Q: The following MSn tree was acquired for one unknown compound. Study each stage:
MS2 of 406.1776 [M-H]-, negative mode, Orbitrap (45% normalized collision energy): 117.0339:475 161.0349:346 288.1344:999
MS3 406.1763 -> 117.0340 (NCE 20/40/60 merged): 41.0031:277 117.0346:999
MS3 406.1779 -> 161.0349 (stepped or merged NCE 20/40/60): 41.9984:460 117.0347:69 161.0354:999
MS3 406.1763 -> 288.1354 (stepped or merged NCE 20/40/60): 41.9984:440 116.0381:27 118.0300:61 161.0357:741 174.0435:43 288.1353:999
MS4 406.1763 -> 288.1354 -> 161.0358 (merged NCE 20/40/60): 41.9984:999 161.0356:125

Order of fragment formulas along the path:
C23H24N3O4- -(C15H19N3O3)-> C8H5O-
C23H24N3O4- -(C15H19NO2)-> C8H5N2O2-
C23H24N3O4- -(C8H6O)-> C15H18N3O3- -(C7H13NO)-> C8H5N2O2-
Question: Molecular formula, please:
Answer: C23H25N3O4
Question: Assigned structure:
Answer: O=C(Nc1ccccc1C(=O)NCCCN1CCOCC1)c1cc2ccccc2o1
Question: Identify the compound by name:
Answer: N-(2-{[3-(morpholin-4-yl)propyl]carbamoyl}phenyl)-1-benzofuran-2-carboxamide
